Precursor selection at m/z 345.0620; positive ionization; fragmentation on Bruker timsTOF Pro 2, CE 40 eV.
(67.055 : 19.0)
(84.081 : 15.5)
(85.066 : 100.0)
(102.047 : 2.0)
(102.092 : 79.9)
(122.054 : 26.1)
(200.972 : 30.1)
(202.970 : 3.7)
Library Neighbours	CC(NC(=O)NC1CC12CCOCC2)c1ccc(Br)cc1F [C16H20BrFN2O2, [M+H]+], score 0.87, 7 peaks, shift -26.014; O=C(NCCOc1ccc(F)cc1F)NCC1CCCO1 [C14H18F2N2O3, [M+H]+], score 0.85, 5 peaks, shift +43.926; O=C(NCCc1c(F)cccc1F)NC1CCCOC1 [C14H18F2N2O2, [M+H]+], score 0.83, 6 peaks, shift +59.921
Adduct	[M+H]+
Formula	C14H18BrFN2O2
Precursor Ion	C14H19BrFN2O2+
Rdbe	6
Groups	urea; benzene ring; aryl fluoride; aryl bromide
Smiles	O=C(NCCc1cc(Br)ccc1F)NC1CCCOC1
